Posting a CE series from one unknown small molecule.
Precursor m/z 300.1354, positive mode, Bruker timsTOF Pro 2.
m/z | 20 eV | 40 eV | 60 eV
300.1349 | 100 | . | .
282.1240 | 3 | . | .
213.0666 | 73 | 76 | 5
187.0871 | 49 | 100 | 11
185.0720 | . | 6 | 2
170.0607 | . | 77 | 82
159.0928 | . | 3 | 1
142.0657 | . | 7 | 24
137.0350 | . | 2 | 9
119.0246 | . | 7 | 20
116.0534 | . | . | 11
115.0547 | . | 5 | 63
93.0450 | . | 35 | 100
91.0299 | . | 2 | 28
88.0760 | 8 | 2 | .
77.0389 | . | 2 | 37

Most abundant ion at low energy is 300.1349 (C16H18N3O3+); at high energy it is 93.0450 (C5H5N2+).
1. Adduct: [M+H]+
2. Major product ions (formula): 213.0666 C12H9N2O2+; 187.0871 C11H11N2O+; 170.0607 C11H8NO+; 142.0657 C10H8N+; 119.0246 C6H3N2O+; 93.0450 C5H5N2+; 91.0299 C5H3N2+; 77.0389 C6H5+
3. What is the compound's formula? C16H17N3O3
4. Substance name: 1-(6-phenoxypyridin-2-yl)-3-[(1s,3s)-3-hydroxycyclobutyl]urea
5. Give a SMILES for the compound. O=C(Nc1cccc(Oc2ccccc2)n1)NC1CC(O)C1
